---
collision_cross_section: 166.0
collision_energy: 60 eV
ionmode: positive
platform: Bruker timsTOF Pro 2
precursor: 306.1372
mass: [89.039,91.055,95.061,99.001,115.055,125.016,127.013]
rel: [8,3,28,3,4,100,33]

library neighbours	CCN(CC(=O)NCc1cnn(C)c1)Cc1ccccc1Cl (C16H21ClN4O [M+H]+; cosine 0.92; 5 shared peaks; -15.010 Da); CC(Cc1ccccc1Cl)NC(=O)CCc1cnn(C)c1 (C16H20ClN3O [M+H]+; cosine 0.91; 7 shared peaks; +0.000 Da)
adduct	[M+H]+
formula	C16H20ClN3O
fragments	125.016 C7H6Cl+; 115.055 C9H7+; 95.061 C5H7N2+
smiles	CN(Cc1nccn1C)C(=O)C(C)(C)c1ccccc1Cl
